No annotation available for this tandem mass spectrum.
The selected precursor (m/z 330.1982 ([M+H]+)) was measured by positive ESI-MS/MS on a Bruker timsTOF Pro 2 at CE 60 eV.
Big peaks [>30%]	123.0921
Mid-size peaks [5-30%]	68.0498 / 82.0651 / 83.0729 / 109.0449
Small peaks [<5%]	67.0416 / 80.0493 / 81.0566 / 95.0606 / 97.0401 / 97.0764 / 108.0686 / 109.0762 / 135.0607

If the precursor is [M+H]+, then M = 330.1982 - 1.0073 = 329.1909 Da.
Tolerance 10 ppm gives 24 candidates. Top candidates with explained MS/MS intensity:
C16H25F2N3O2 -1.7 ppm, 100%
C19H24FN3O +1.8 ppm, 100%
C12H21F2N9 +6.5 ppm, 100%
C14H27N5O2S +7.2 ppm, 99%
C16H28FN3OS -8.5 ppm, 100%
C19H24FN3O and C12H21F2N9 tie on the fragments. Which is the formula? C19H24FN3O (+1.8 ppm, RDBE 9).
Consistent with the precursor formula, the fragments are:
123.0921 C7H11N2+, loss of C12H14FNO
109.0449 C7H6F+, loss of C12H19N3O; fluorobenzyl
83.0729 C5H9N+, loss of C14H16FN2O
82.0651 C5H8N+, loss of C14H17FN2O
68.0498 C4H6N+, loss of C15H19FN2O
Bond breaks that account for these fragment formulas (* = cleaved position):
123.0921 *C(C)c1c(C)n[nH]c1C
109.0449 *C(*)c1ccccc1F
83.0729 *C1CCN(*)CC1
82.0651 *C1CCN(*)CC1
On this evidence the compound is 2-(3,5-dimethyl-1H-pyrazol-4-yl)-1-[4-(2-fluorophenyl)piperidin-1-yl]propan-1-one (C19H24FN3O), SMILES Cc1n[nH]c(C)c1C(C)C(=O)N1CCC(c2ccccc2F)CC1.
